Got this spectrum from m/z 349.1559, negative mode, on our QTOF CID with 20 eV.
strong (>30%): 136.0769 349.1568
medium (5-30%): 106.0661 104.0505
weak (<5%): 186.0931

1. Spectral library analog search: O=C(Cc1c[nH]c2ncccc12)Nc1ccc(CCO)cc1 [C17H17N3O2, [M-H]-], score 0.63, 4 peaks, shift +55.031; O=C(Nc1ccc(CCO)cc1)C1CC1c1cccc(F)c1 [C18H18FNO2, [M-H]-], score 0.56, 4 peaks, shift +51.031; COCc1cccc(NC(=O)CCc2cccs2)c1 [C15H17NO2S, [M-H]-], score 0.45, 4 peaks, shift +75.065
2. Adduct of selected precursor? [M-H]-
3. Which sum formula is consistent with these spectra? C21H22N2O3
4. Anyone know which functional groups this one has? amide, methoxy, benzene ring
5. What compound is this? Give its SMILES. COCc1ccc(NC(=O)CCCc2ncc(-c3ccccc3)o2)cc1
6. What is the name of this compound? N-[4-(methoxymethyl)phenyl]-4-(5-phenyl-1,3-oxazol-2-yl)butanamide
